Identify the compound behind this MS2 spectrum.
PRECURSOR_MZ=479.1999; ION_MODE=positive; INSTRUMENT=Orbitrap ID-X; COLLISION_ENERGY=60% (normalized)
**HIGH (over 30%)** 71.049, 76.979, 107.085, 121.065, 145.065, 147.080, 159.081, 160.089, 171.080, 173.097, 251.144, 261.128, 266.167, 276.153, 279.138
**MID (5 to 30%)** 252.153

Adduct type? [M+H]+. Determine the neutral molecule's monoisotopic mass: 478.1922. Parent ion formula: C26H33ClFO5+. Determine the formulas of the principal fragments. 266.167 C19H22O+, 261.128 C16H18FO2+, 251.144 C15H20FO2+, 159.081 C11H11O+, 147.080 C10H11O+. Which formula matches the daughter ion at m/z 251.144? C15H20FO2+. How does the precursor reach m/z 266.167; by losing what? C7H11ClFO4. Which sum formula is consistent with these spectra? C26H32ClFO5. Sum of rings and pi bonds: 10. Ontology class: Lipids and lipid-like molecules > Steroids and steroid derivatives > Pregnane steroids. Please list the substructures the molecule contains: ester; ketone; steroid-type tetracycle. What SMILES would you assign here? CCCC(=O)OC1(C(=O)CCl)C(C)CC2C3CCC4=CC(=O)C=CC4(C)C3(F)C(=O)CC21C. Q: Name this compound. clobetasone butyrate.
